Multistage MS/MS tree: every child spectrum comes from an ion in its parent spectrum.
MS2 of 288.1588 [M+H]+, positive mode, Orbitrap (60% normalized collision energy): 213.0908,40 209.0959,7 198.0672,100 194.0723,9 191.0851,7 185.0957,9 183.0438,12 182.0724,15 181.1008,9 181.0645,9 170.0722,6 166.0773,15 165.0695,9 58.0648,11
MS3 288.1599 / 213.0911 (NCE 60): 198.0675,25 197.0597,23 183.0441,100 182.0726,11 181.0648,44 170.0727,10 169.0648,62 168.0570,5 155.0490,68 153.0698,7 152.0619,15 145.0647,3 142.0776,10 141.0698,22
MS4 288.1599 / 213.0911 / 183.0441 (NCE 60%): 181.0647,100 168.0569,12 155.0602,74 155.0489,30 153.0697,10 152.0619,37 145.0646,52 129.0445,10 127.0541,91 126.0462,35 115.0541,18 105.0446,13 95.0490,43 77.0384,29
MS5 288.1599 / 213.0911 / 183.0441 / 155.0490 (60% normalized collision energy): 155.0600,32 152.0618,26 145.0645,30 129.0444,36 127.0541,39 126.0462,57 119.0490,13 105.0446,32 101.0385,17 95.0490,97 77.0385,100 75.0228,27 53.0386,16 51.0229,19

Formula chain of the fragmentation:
C17H22NO3+, minus C3H9NO gives C14H13O2+, minus C2H6 gives C12H7O2+, minus CO gives C11H7O+
Neutral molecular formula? C17H21NO3
Class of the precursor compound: Amaryllidaceae alkaloids / Galanthamine-type amaryllidaceae alkaloids
What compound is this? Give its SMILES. COc1ccc2c3c1OC1CC(O)C=CC31CCN(C)C2
Name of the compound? Epigalantamine
Natural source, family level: Amaryllidaceae
